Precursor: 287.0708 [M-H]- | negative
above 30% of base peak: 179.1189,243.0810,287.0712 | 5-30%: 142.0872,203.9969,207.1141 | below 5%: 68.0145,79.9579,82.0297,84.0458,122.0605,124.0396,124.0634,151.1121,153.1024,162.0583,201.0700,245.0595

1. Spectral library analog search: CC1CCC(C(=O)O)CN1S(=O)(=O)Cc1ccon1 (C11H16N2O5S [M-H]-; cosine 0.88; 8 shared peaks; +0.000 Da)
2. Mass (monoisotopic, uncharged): 288.0780
3. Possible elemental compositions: C11H16N2O5S (+0.3 ppm), C9H18F2N2O2S2 (+1.0 ppm), C9H13ClF4N4 (+5.5 ppm), C10H21ClO5S (-6.1 ppm), C11H19ClF2O2S (+6.4 ppm); 51 CHNOPSFCl formulas within 10 ppm
4. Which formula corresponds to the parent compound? C11H16N2O5S
5. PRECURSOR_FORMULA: C11H15N2O5S-
6. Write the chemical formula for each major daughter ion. 243.0810 C10H15N2O3S-, 142.0872 C7H12NO2-, 79.9579 O3S-
7. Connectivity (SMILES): O=C(O)CC1CCCCN1S(=O)(=O)Cc1ccon1
8. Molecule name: 2-{1-[(1,2-oxazol-3-yl)methanesulfonyl]piperidin-2-yl}acetic acid
9. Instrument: Bruker timsTOF Pro 2
10. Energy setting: 20/40/60 eV combined
11. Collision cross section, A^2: 158.8
